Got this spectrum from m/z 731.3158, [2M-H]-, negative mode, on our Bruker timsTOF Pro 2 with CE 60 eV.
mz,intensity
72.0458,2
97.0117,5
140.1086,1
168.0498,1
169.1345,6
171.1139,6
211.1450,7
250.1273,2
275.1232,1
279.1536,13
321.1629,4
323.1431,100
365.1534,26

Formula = C18H26N2O4S
Fragments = 323.1431 C16H23N2O3S-, 279.1536 C15H23N2OS-, 211.1450 C11H19N2O2-
Groups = carboxylic acid, amide, thiophene
Smiles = CC(=O)N(CC(=O)O)C1CCCN(C(=O)CCCc2cccs2)CC1
Name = 2-(N-{1-[4-(thiophen-2-yl)butanoyl]azepan-4-yl}acetamido)acetic acid
